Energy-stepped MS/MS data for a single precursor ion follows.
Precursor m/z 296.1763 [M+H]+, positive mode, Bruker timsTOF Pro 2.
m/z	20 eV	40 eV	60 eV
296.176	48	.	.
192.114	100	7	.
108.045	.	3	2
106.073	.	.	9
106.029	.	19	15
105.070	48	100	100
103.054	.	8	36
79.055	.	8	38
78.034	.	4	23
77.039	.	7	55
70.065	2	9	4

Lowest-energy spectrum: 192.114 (C10H14N3O+) on top. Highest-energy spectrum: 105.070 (C8H9+) on top.
Fragments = 192.114 C10H14N3O+; 106.029 C6H4NO+; 105.070 C8H9+; 103.054 C8H7+; 79.055 C6H7+; 78.034 C5H4N+; 77.039 C6H5+
Formula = C18H21N3O
Smiles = n1cccc(C(=O)NC2CCN(C(C)c3ccccc3)C2)c1
